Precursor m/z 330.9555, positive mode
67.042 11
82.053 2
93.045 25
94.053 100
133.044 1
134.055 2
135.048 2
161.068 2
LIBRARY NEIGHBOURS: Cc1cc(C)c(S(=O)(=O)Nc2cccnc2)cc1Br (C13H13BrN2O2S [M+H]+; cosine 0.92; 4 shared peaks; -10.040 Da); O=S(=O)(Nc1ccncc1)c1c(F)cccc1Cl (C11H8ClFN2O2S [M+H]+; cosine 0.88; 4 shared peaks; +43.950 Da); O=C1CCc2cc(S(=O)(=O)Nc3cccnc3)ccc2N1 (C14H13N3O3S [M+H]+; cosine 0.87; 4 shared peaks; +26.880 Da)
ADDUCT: [M+H]+
FORMULA: C11H8BrFN2O2S
FRAGMENTS: 94.053 C5H6N2+, 93.045 C5H5N2+
SMILES: O=S(=O)(Nc1cccnc1)c1ccc(F)c(Br)c1
NAME: 3-bromo-4-fluoro-N-(pyridin-3-yl)benzene-1-sulfonamide
INSTRUMENT: Bruker timsTOF Pro 2
COLLISION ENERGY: 60 eV
CCS: 164.5
